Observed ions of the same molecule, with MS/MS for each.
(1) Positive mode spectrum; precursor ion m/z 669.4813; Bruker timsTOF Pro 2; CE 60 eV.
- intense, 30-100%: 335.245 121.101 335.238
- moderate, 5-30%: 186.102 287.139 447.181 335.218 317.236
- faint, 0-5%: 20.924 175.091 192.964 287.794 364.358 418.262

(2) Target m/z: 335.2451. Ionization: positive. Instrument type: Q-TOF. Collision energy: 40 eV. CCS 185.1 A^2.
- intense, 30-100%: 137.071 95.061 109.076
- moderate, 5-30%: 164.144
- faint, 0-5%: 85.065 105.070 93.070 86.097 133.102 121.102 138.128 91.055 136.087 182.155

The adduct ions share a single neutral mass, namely 334.2370 from 669.4813 as [2M+H]+, 334.2378 from 335.2451 as [M+H]+.
FORMULA: C18H30N4O2
FRAGMENTS: from the [2M+H]+ precursor, 335.245 C18H31N4O2+; 317.236 C18H29N4O+; 186.102 C11H12N3+; 121.101 C9H13+
SMILES: CC(C)C1N(C)CC12CC(O)C(NC(=O)CCc1ccn(C)n1)C2
